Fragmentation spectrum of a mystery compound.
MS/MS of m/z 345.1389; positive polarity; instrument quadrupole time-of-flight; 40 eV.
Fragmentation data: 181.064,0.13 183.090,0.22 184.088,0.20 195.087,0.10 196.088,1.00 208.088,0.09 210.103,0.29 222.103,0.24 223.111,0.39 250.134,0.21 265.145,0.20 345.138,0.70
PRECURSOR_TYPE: [M+H]+
Which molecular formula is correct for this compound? C17H20N4O2S
Proposed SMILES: Cc1cccc2c(N3CCC(NS(C)(=O)=O)CC3)c(C#N)cnc12
